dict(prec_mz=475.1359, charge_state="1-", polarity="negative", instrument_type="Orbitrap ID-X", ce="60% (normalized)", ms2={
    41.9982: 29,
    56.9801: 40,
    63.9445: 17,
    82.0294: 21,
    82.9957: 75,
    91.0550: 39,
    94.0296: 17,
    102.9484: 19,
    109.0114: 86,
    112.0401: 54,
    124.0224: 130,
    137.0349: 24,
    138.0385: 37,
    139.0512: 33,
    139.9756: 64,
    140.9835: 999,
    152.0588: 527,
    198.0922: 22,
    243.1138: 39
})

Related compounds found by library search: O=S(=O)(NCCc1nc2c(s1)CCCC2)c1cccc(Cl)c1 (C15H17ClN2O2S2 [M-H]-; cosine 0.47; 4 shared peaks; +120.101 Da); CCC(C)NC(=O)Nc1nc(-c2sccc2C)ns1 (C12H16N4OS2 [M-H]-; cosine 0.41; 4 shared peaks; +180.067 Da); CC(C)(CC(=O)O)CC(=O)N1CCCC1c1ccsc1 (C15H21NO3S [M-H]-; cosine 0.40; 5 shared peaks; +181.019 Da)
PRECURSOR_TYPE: [M-H]-
So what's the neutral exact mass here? 476.1440
Elemental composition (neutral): C23H28N2O5S2
Functional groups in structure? carboxylic acid, ester, lactam, secondary amine, thioether, benzene ring, thiophene
Which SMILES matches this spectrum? CCOC(=O)C(CCc1ccccc1)NC1CSC(c2cccs2)CN(CC(=O)O)C1=O
Known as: Temocapril
